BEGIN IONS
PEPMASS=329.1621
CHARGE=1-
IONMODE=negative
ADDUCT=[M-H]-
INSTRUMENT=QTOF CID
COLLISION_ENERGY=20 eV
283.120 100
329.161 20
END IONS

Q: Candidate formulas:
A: C17H22N4O3 (+0.6 ppm), C15H24F2N4S (+1.2 ppm), C15H27N2O4P (-4.4 ppm); 40 CHNOPSFCl formulas within 10 ppm
Q: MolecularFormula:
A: C17H22N4O3
Q: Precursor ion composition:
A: C17H21N4O3-
Q: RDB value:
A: 9
Q: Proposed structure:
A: CCCCc1nc(NC(=O)c2cncc(C)c2)c(C(=O)OCC)[nH]1
